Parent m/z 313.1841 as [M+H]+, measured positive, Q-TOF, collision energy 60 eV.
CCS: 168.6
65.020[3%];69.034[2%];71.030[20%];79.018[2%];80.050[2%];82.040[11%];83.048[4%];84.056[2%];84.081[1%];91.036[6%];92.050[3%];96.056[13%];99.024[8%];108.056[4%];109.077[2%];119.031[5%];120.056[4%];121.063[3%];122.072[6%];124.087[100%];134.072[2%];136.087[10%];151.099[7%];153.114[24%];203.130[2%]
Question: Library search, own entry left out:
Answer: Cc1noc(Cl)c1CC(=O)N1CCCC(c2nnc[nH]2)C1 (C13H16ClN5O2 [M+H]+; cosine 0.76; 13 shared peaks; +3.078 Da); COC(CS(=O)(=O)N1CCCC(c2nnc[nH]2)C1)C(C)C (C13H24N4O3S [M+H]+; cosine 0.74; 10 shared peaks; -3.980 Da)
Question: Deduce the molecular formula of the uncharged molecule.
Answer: C15H22F2N4O
Question: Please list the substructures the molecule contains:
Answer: amide; piperidine
Question: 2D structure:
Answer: CC(C)n1cnnc1C1CCCN(C(=O)C2C(C)C2(F)F)C1
